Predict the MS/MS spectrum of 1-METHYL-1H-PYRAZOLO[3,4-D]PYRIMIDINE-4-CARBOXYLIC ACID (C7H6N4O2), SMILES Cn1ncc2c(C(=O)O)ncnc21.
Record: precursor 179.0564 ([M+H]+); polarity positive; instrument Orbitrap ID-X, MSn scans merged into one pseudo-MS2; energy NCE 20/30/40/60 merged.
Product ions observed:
abundant: [133.0508, 151.0614]
less abundant: [51.0229, 86.0033, 123.0665, 179.0564]
